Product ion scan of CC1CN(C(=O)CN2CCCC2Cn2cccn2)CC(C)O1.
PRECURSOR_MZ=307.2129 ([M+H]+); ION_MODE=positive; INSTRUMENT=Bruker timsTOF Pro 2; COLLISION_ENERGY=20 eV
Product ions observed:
high [over 30%]: m/z 164.1190 [C9H14N3+] 239.1761 [C13H23N2O2+] 307.2134 [C16H27N4O2+]
mid [5 to 30%]: m/z 96.0809 [C6H10N+]
low [up to 5%]: m/z 209.1652 [C12H21N2O+]
